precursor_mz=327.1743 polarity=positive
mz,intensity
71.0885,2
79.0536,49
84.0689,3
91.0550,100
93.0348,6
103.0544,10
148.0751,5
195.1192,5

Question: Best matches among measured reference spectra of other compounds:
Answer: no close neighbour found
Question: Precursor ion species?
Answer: [M+H]+
Question: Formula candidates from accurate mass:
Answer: C16H26N2O3S (+1.9 ppm), C14H28F2N2S2 (+2.5 ppm), C15H31ClO3S (-3.7 ppm), C19H22F4 (+3.9 ppm), C15H29Cl2FN2 (-6.6 ppm); 38 CHNOPSFCl formulas within 10 ppm
Question: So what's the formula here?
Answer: C16H26N2O3S
Question: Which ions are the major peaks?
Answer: 148.0751 C9H10NO+, 103.0544 C8H7+, 93.0348 C6H5O+, 91.0550 C7H7+, 79.0536 C6H7+
Question: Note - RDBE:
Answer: 5
Question: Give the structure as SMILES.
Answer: CCOc1ccccc1CN(C)S(=O)(=O)N(C)C(C)C1CC1
Question: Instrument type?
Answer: Bruker timsTOF Pro 2
Question: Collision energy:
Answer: 60 eV
Question: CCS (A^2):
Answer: 259.0
